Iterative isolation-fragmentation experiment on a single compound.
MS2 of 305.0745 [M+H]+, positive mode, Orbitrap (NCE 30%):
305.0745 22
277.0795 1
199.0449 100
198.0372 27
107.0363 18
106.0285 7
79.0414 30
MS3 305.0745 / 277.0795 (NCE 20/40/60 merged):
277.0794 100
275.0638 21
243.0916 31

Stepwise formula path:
C18H13N2OS+, minus CO gives C17H13N2S+
formula: C18H12N2OS
smiles: O=C(c1ccncc1)N1c2ccccc2Sc2ccccc21
name: 10H-phenothiazin-10-yl(pyridin-4-yl)methanone
